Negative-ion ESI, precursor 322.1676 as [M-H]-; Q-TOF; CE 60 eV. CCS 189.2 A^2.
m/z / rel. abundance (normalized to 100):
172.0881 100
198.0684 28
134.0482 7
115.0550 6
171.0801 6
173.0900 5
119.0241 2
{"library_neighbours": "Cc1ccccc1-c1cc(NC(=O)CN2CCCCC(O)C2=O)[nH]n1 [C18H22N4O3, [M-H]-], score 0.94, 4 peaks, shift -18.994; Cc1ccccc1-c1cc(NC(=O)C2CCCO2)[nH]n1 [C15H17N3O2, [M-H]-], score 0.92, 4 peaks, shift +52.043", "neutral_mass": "323.1746", "candidate_formulas": "C18H21N5O (+0.8 ppm), C18H29NS2 (+2.3 ppm), C16H26N3O2P (-4.3 ppm), C11H26N5O4P (+8.2 ppm); 23 CHNOPSFCl formulas within 10 ppm", "formula": "C18H21N5O", "fragments": "198.0684 C11H8N3O-; 172.0881 C10H10N3-", "groups": "amide, benzene ring, pyrazole", "name": "N-[3-(2-methylphenyl)-1H-pyrazol-5-yl]-2-(1,3,5-trimethyl-1H-pyrazol-4-yl)acetamide", "smiles": "C(C(=O)Nc1cc(-c2ccccc2C)n[nH]1)c1c(C)nn(C)c1C"}
